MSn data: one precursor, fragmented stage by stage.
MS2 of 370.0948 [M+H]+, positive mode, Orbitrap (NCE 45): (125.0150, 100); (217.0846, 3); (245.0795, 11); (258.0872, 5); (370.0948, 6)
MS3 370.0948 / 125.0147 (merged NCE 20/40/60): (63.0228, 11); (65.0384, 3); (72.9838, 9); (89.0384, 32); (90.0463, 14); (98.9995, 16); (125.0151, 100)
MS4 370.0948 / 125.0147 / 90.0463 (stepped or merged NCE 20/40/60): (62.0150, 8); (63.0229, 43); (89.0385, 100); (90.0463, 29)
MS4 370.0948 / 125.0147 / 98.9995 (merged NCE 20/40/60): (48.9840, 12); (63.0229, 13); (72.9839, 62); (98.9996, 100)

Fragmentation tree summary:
C19H17ClN3O3+, minus C12H11N3O3 gives C7H6Cl+, minus Cl gives C7H6+
C19H17ClN3O3+, minus C12H11N3O3 gives C7H6Cl+, minus C2H2 gives C5H4Cl+
Molecular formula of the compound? C19H16ClN3O3. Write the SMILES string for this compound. c1(-n2ccnc(NCc3ccccc3Cl)c2=O)ccc2c(c1)OCCO2.
